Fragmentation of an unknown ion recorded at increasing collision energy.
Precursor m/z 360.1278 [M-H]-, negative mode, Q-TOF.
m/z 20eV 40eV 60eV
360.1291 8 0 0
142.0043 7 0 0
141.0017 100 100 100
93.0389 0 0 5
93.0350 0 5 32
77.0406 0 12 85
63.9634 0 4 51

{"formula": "C19H23NO4S", "smiles": "O=C(NC1CCCCCC1)c1ccc(CS(=O)(=O)c2ccccc2)o1"}
